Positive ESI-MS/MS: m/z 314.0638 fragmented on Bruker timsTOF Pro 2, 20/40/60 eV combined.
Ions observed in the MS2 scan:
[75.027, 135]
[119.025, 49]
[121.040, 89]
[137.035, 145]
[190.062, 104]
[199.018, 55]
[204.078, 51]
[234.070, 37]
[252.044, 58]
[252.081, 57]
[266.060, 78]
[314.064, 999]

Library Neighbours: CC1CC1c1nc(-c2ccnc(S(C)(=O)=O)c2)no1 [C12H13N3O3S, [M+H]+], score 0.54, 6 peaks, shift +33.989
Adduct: [M+H]+
Neutral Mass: 313.0555
Formula: C12H15N3O3S2
Fragments: 266.060 C11H12N3O3S+, 252.044 C10H10N3O3S+, 75.027 C3H7S+
Neutral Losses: CH4S (methanethiol) to 266.060
Smiles: CSC(C)Cc1nc(-c2ccnc(S(C)(=O)=O)c2)no1
